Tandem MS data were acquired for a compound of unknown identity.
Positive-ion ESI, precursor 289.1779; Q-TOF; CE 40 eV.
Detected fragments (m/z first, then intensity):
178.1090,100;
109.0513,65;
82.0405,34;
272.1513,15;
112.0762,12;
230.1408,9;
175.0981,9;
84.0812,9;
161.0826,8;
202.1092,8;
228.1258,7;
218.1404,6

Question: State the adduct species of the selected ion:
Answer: [M+H]+
Question: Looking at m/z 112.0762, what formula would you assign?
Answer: C6H10NO+
Question: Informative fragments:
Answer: 84.0812 = tetrahydropyridinium (piperidine type)
Question: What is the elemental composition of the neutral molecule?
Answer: C14H20N6O
Question: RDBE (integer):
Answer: 8
Question: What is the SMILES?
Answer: CC(C)c1nnc2c(NC3CCC(=O)NC3C)nccn12
